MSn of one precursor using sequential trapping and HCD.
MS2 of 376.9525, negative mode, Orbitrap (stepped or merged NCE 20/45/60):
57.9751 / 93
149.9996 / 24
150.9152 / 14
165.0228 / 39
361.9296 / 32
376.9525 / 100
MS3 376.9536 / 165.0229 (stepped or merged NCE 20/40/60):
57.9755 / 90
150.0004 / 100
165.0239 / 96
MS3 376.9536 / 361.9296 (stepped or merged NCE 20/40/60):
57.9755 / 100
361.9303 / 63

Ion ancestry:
C14H10BrN4S2-, minus CH3 gives C13H7BrN4S2-
1. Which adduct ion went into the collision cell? [M-H]-
2. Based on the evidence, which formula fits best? C14H11BrN4S2
3. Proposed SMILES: CSc1cnc(Nc2nc(-c3ccc(Br)cc3)cs2)nc1
